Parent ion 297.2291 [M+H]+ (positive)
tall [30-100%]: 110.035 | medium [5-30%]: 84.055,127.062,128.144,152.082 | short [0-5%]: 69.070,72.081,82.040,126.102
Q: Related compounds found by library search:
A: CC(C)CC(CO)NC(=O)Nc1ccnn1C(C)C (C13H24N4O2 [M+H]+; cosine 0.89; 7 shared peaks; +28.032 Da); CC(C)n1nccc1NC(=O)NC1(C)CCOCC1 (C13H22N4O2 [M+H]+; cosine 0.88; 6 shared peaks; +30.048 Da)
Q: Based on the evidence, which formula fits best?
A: C15H28N4O2
Q: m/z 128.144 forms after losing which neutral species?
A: C7H11N3O2
Q: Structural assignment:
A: CCCC(O)(CCC)CNC(=O)Nc1ccnn1C(C)C
Q: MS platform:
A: Bruker timsTOF Pro 2
Q: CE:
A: 40 eV
Q: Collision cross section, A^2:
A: 177.4
